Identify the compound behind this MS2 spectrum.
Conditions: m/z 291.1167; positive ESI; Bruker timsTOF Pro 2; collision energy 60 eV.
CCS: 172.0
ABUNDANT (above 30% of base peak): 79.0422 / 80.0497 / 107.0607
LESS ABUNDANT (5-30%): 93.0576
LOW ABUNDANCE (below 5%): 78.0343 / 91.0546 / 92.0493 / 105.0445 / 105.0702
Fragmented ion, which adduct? [M+H]+
Neutral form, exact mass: 290.1089
Write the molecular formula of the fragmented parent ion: C15H19N2O2S+
Exercise: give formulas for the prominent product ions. 107.0607 C6H7N2+, 93.0576 C6H7N+, 92.0493 C6H6N+, 80.0497 C5H6N+, 79.0422 C5H5N+, 78.0343 C5H4N+
Loss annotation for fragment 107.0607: C9H12O2S
Molecular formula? C15H18N2O2S
Degree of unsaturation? 8
What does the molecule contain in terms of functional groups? sulfonamide; benzene ring; pyridine
Structure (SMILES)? Cc1ccc(S(=O)(=O)NCc2cccnc2)c(C)c1C
